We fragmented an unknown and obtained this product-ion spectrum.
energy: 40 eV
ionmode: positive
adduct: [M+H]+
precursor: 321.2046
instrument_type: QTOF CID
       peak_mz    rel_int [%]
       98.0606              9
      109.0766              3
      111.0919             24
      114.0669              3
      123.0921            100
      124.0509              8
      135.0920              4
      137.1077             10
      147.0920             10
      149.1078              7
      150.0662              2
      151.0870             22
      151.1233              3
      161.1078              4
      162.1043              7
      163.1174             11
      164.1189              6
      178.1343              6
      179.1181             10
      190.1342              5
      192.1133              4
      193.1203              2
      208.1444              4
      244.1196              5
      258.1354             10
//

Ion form [M+H]+; neutral M computed as 321.2046 - 1.0073 = 320.1973.
Formula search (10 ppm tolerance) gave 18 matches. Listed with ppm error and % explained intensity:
C12H25FN6O3 +0.3 ppm, 57%
C15H24N6O2 +3.9 ppm, 91%
C10H22F2N10 -7.4 ppm, 64%
C20H24N4 -8.7 ppm, 65%
Discriminating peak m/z 151.0870: C15H24N6O2 explains as C8H11N2O+; C20H24N4 has no candidate.
Since C15H24N6O2 explains more fragment intensity than any rival, it was chosen (+3.9 ppm, RDBE 7).
Product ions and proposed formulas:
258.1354 C13H16N5O+, loss of C2H9NO
151.0870 C8H11N2O+, loss of C7H14N4O
147.0920 C9H11N2+, loss of C6H14N4O2
123.0921 C7H11N2+, loss of C8H14N4O2
111.0919 C6H11N2+, loss of C9H14N4O2
The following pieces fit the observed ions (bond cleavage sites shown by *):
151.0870 *COC(*)c1c(C)nn(C)c1C
123.0921 *C(*)c1c(C)nn(C)c1C
111.0919 *c1c(C)nn(C)c1C
So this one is N,N-dimethyl-5-({[(2R,3S)-2-(1,3,5-trimethyl-1H-pyrazol-4-yl)oxolan-3-yl]amino}methyl)-1,2,4-oxadiazol-3-amine, C15H24N6O2, with SMILES Cc1nn(C)c(C)c1C1OCCC1NCc1nc(N(C)C)no1.
